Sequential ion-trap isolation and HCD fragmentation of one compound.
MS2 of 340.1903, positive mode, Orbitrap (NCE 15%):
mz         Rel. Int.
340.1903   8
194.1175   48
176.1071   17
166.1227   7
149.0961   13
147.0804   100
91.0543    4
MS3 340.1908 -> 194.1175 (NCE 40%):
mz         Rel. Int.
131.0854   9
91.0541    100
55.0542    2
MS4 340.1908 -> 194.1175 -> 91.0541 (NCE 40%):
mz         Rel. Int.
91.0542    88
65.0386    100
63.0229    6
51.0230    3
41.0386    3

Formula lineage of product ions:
C21H26NO3+ -(C10H10O)-> C11H16NO2+ -(C4H9NO2)-> C7H7+
Question: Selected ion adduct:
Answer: [M+H]+
Question: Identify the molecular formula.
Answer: C21H25NO3
Question: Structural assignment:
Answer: CC(O)(CCc1ccccc1)C(=O)NC1CCCOc2ccccc21
